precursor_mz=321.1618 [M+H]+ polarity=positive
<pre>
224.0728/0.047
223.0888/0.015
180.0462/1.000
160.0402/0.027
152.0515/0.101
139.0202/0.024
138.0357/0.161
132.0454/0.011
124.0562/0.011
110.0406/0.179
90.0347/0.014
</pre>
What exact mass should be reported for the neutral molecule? 320.1536. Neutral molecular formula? C17H21FN2O3. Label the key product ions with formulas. 224.0728 C11H11FNO3+; 180.0462 C9H7FNO2+; 152.0515 C8H7FNO+; 138.0357 C7H5FNO+; 110.0406 C6H5FN+. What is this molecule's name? N-[2-fluoro-5-(octahydro-2H-1,4-benzoxazine-4-carbonyl)phenyl]acetamide. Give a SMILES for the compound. N1(C(=O)c2ccc(F)c(NC(C)=O)c2)CCOC2CCCCC21. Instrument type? Bruker timsTOF Pro 2. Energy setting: 40 eV. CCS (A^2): 174.9.
